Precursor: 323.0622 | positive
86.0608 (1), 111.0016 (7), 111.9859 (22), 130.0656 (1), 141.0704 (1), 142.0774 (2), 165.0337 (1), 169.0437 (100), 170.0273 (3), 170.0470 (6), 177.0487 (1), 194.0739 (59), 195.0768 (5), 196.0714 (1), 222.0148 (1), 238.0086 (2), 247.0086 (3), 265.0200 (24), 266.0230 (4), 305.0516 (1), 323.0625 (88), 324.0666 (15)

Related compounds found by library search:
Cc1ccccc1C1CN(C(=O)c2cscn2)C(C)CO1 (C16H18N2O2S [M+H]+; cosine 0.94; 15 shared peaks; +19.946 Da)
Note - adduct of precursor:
[M+H]+
Neutral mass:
322.0543
Candidate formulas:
C15H15ClN2O2S (+2.0 ppm), C12H19Cl2F3S (+3.9 ppm), C13H11F5N2S (-4.3 ppm), C8H11F5N4O2S (+8.2 ppm); 99 CHNOPSFCl formulas within 10 ppm
Suggest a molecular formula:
C15H15ClN2O2S
Fragment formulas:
265.0200 C12H10ClN2OS+; 194.0739 C11H13ClN+; 169.0437 C7H9N2OS+; 111.9859 C4H2NOS+; 111.0016 C4H3N2S+
Compound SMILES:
CC1COC(c2cccc(Cl)c2)CN1C(=O)c1cscn1
MS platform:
Bruker timsTOF Pro 2
Collision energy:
20 eV
CCS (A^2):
163.8
